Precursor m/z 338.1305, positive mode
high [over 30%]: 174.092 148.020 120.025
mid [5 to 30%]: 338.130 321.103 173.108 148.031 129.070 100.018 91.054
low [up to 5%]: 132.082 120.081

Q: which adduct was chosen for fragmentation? [M+H]+
Which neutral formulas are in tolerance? C19H16FN3O2 (+1.7 ppm), C14H17ClFN7 (+4.2 ppm), C11H15N9O4 (-4.4 ppm), C13H18F3N3O4 (-5.1 ppm), C12H21F2N5S2 (+7.7 ppm); 61 CHNOPSFCl formulas within 10 ppm
Elemental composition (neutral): C19H16FN3O2
The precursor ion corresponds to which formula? C19H17FN3O2+
What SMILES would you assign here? N#Cc1cc(C(=O)NC2CCC(=O)NC2c2ccccc2)ccc1F
Which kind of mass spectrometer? Bruker timsTOF Pro 2
Which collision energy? stepped 20/40/60 eV
Collision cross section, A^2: 188.6
